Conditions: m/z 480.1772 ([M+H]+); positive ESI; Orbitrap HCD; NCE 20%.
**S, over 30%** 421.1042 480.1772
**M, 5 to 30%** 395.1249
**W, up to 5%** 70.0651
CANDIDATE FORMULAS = C23H25ClF3N5O (-0.1 ppm), C18H31ClN5O6P (-0.3 ppm), C16H27FN7O7P (+1.2 ppm), C18H37Cl2FN3O2PS (-1.2 ppm), C20H27Cl2N9O (-3.4 ppm); 136 CHNOPSFCl formulas within 5 ppm
FORMULA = C23H25ClF3N5O
NAME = NVS-PAK1-1
SMILES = CC(C)NC(=O)N1CCC(N=C2Nc3cc(F)ccc3N(CC(F)F)c3ccc(Cl)cc32)C1
